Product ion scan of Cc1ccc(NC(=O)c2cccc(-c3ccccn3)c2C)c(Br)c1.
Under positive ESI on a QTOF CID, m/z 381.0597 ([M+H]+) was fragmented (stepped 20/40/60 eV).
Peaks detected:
- S (over 30%): 167.0735, 168.0808, 196.0763, 381.0604
- M (5 to 30%): 170.0969, 183.9760
- W (up to 5%): 104.0499, 105.0578, 141.0705, 166.0656
CCS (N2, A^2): 192.3
